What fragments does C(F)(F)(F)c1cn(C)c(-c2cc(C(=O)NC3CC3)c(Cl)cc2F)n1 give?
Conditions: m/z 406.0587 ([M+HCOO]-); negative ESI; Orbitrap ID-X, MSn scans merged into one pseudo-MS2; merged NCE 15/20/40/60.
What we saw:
small (below 5%) at m/z 88.000,102.016,135.017 [C4H2F3N2-],151.990 [C7H3ClNO-],211.048,232.001.
medium (5-30%) at m/z 239.043,257.009 [C11H5ClF3N2-],259.996,360.052 [C15H11ClF4N3O-].
large (above 30% of base peak) at m/z 44.998,275.019.
